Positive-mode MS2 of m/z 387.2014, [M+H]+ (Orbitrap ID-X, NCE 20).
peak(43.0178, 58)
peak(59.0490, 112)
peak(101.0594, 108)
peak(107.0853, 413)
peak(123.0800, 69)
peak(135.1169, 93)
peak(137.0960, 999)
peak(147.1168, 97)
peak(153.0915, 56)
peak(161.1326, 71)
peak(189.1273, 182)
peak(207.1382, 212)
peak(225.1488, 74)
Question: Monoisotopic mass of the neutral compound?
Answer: 386.1941
Question: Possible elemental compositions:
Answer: C19H30O8 (+0.1 ppm), C20H26N4O4 (-3.3 ppm), C16H36ClN2O2PS (+4.6 ppm), C16H30N6OS2 (+4.8 ppm); 38 CHNOPSFCl formulas within 5 ppm
Question: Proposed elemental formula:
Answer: C19H30O8
Question: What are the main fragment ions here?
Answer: 207.1382 C13H19O2+, 137.0960 C9H13O+, 107.0853 C8H11+
Question: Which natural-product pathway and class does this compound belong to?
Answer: Terpenoids; Apocarotenoids; Megastigmanes
Question: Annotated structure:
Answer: OC1C(CO)OC(OC(C=CC2C(C)=CC(=O)CC2(C)C)CO)C(O)C1O
Question: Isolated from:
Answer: Opuntia ficus-indica
